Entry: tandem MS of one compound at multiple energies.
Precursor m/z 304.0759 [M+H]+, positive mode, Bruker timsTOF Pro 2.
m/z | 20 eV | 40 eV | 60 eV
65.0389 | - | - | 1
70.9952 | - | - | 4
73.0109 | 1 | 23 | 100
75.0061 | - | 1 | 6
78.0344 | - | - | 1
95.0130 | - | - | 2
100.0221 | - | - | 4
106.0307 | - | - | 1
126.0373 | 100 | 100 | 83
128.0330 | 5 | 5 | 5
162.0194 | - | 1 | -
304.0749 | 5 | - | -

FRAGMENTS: 126.0373 C6H8NS+
FORMULA: C14H13N3O3S
SMILES: Cc1cnc(C(C)NC(=O)c2cc(-c3ccco3)on2)s1
